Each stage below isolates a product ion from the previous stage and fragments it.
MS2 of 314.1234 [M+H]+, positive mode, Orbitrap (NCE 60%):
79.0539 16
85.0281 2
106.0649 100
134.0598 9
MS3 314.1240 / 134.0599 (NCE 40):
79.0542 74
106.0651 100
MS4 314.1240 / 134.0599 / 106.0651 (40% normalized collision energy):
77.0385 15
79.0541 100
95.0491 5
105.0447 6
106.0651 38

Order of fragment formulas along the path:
C14H20NO7+, minus C6H12O6 gives C8H8NO+, minus CO gives C7H8N+
Formula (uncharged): C14H19NO7. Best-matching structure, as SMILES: NC(=O)C(OC1OC(CO)C(O)C(O)C1O)c1ccccc1.
